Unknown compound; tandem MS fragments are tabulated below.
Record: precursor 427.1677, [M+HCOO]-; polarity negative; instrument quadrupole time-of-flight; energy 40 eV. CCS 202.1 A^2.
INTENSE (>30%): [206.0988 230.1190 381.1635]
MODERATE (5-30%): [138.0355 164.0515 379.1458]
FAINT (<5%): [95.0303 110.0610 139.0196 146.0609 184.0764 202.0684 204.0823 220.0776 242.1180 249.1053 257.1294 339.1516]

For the [M+HCOO]- case the neutral comes to 427.1677 - 44.9982 = 382.1695 Da.
Elemental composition C22H23FN2O3 (+0.6 ppm, RDBE 12), picked from 91 formulas within 10 ppm.
Key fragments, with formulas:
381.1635 C22H22FN2O3-, loss of formic acid from the adduct (CH2O2)
230.1190 C14H16NO2-, loss of C9H8FNO3
206.0988 C12H13FNO-, loss of C11H11NO4
164.0515 C9H7FNO-, loss of C14H17NO4
146.0609 C9H8NO-, loss of C14H16FNO4
138.0355 C7H5FNO-, loss of C16H19NO4
95.0303 C6H4F-, loss of C17H20N2O5
It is N-[(1,3-dihydro-2-benzofuran-5-yl)methyl]-1-(4-fluorobenzoyl)piperidine-3-carboxamide, C22H23FN2O3; SMILES string O=C(NCc1ccc2c(c1)COC2)C1CCCN(C(=O)c2ccc(F)cc2)C1.
